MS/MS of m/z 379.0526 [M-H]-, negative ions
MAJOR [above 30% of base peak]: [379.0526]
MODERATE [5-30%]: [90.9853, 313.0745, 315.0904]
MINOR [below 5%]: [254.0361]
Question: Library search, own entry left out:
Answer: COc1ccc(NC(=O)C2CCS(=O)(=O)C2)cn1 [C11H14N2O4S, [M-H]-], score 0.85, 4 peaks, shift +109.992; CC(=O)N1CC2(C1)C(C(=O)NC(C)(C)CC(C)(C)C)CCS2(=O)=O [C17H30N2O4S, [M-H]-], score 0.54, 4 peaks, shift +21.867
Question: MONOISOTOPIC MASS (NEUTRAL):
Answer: 380.0598
Question: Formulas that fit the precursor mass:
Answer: C17H17ClN2O4S (+0.3 ppm), C11H21FO9S2 (-3.2 ppm), C19H18Cl2O4 (+4.4 ppm); 96 CHNOPSFCl formulas within 5 ppm
Question: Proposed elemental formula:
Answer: C17H17ClN2O4S
Question: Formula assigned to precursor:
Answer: C17H16ClN2O4S-
Question: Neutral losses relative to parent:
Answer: O2S (sulfur dioxide) to 315.0904
Question: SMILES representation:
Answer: O=C(Nc1ccc(=O)n(Cc2ccccc2Cl)c1)C1CCS(=O)(=O)C1
Question: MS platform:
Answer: Orbitrap ID-X
Question: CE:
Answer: 20% (normalized)
